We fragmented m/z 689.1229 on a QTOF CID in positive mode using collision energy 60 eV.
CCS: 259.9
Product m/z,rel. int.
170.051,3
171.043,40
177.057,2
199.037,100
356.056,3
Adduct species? [2M+Na]+
What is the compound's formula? C16H15NO5S
Which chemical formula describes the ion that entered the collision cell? C32H30N2NaO10S2+
Major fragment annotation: 199.037 C10H8NaO3+
Substructures: carboxylic acid; amide; methoxy; benzene ring; thiophene
Can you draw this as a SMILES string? COc1csc(C(=O)NC(C(=O)O)c2ccc3c(c2)CCO3)c1
Title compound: 2-(2,3-dihydro-1-benzofuran-5-yl)-2-[(4-methoxythiophen-2-yl)formamido]acetic acid
